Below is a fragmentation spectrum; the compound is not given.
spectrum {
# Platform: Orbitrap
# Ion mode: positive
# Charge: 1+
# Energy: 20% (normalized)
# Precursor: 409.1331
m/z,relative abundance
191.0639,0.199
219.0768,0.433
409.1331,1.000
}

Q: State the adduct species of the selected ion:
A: [M+H]+
Q: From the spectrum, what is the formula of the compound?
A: C21H20N4O3S
Q: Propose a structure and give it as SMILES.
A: O=C(Cn1c(=O)oc2ccccc21)NCCn1nc(-c2cccs2)cc1C1CC1
